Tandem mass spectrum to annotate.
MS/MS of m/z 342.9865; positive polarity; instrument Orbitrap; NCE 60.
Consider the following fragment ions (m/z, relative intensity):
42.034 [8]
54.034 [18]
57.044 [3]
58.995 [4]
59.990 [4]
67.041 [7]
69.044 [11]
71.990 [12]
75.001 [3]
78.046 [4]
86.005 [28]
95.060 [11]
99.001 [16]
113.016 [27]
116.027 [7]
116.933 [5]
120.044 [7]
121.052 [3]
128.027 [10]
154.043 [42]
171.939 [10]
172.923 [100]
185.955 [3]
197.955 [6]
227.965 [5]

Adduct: [M+H]+
Formula: C11H11BrN4O2S
Smiles: Cc1nnc(N2CC(NC(=O)c3ccc(Br)o3)C2)s1
Name: 5-Bromo-N-[1-(5-methyl-1,3,4-thiadiazol-2-yl)azetidin-3-yl]furan-2-carboxamide
